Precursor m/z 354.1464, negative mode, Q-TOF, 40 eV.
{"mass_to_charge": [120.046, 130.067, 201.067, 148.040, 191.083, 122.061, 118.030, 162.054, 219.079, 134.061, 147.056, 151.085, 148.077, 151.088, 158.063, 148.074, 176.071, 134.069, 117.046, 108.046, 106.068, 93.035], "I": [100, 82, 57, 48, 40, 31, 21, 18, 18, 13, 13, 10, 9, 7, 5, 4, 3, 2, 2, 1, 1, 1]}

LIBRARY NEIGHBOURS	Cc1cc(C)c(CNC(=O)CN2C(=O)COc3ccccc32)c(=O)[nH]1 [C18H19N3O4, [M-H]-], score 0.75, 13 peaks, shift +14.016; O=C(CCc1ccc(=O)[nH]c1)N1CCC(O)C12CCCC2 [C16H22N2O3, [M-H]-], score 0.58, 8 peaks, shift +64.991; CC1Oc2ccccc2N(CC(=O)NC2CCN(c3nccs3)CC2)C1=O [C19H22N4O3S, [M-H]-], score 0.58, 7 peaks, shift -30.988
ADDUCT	[M-H]-
NEUTRAL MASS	355.1532
CANDIDATE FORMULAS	C11H23ClFN7O3 (+0.5 ppm), C19H21N3O4 (+1.3 ppm), C13H26ClN3O6 (+7.5 ppm), C22H23ClFN (+9.5 ppm); 60 CHNOPSFCl formulas within 10 ppm
FORMULA	C19H21N3O4
PRECURSOR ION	C19H20N3O4-
FRAGMENTS	201.067 C11H9N2O2-, 191.083 C10H11N2O2-, 148.040 C8H6NO2-, 130.067 C9H8N-, 120.046 C7H6NO-
SMILES	Cc1cc(C)c(CNC(=O)CN2C(=O)C(C)Oc3ccccc32)c(=O)[nH]1
